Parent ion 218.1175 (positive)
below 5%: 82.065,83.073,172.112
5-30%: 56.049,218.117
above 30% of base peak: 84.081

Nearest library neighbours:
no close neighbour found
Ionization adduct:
[M+H]+
Candidate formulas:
C13H15NO2 (-0.3 ppm), C6H15N7S (-3.4 ppm), C8H16ClN5 (+3.7 ppm)
Q: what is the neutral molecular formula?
C13H15NO2
Looking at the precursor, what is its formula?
C13H16NO2+
What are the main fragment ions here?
84.081 C5H10N+, 82.065 C5H8N+, 56.049 C3H6N+
List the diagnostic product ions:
84.081 = tetrahydropyridinium (piperidine type)
Rings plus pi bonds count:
7
Can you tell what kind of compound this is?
Indolizidines
Can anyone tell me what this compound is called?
Securinine
Structure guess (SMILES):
O=C1C=C2C=CC3CC2(O1)C1CCCCN31
From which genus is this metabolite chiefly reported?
Flueggea
Instrument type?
Orbitrap ID-X
Energy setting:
NCE 45
